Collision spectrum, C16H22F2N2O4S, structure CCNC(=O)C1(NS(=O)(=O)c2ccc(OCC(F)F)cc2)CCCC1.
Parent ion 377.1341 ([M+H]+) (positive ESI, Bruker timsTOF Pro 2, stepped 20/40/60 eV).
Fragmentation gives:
masses = [84.081, 140.108, 157.047, 173.041, 185.053, 221.009, 304.083, 377.136];
heights = [49, 56, 26, 21, 22, 63, 100, 17];
CCS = 185.0
